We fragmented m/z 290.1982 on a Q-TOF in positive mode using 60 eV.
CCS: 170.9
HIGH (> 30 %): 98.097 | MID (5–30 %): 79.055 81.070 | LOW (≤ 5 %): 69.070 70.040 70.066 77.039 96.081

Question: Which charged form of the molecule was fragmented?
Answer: [M+H]+
Question: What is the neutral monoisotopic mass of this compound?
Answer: 289.1903
Question: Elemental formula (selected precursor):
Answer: C15H24N5O+
Question: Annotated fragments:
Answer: 98.097 C6H12N+, 81.070 C6H9+, 79.055 C6H7+, 77.039 C6H5+, 69.070 C5H9+
Question: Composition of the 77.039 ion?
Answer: C6H5+
Question: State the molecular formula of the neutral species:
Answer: C15H23N5O
Question: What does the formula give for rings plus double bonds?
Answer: 7
Question: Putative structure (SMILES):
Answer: O=C(NC1CC=CCC1)N1CCC(Cn2cncn2)CC1
Question: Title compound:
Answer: N-(cyclohex-3-en-1-yl)-4-[(1H-1,2,4-triazol-1-yl)methyl]piperidine-1-carboxamide
